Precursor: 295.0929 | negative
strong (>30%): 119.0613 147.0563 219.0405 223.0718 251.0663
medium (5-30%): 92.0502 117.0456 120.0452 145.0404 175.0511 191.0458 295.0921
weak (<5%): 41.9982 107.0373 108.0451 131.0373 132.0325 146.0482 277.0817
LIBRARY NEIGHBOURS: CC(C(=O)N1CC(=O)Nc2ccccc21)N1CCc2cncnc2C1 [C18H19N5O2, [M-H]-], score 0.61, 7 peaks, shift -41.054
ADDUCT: [M-H]-
FORMULA: C13H16N2O6
FRAGMENTS: 251.0663 C11H11N2O5-, 223.0718 C10H11N2O4-, 219.0405 C10H7N2O4-, 147.0563 C8H7N2O-, 119.0613 C7H7N2-
RDBE: 7
CLASS: Benzoic acids and derivatives
SMILES: COC(=O)C(NC(=O)c1cccc(NC=O)c1O)C(C)O
NAME: N--Formylantimycic acid methyl ester
INSTRUMENT: Orbitrap ID-X
COLLISION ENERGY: merged NCE 20/30/60
